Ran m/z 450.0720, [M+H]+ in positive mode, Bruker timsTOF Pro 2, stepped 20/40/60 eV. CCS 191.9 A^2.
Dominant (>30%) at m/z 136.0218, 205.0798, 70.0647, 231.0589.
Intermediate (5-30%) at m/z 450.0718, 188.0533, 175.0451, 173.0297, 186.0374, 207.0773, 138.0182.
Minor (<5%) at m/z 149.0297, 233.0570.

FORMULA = C20H20ClN3O3S2
PRECURSOR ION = C20H21ClN3O3S2+
SMILES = CS(=O)(=O)c1ccc(CNC(=O)N2CCCC2c2nc3ccccc3s2)cc1Cl
NAME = 2-(1,3-benzothiazol-2-yl)-N-[(3-chloro-4-methanesulfonylphenyl)methyl]pyrrolidine-1-carboxamide
